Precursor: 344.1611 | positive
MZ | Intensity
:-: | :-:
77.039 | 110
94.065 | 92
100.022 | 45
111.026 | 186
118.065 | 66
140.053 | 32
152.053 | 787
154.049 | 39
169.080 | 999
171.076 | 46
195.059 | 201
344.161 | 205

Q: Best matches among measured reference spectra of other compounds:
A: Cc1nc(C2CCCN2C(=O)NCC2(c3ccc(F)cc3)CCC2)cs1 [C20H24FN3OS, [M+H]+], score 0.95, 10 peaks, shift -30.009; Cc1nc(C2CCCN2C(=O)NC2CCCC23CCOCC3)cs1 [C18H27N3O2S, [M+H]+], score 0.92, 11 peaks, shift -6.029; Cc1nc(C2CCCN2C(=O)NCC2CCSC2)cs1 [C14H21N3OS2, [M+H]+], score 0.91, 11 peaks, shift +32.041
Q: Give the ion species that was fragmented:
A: [M+H]+
Q: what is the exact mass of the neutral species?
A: 343.1530
Q: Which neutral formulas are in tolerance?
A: C16H23F2N3OS (+2.4 ppm), C16H26FN3S2 (-4.1 ppm), C9H20F3N9S (+6.9 ppm); 50 CHNOPSFCl formulas within 10 ppm
Q: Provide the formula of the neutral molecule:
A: C16H23F2N3OS
Q: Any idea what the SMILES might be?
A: Cc1nc(C2CCCN2C(=O)NCC2CCC(F)(F)CC2)cs1
Q: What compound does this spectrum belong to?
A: (2R)-N-[(4,4-difluorocyclohexyl)methyl]-2-(2-methyl-1,3-thiazol-4-yl)pyrrolidine-1-carboxamide
Q: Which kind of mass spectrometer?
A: Bruker timsTOF Pro 2
Q: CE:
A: 20/40/60 eV combined
Q: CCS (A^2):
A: 181.9
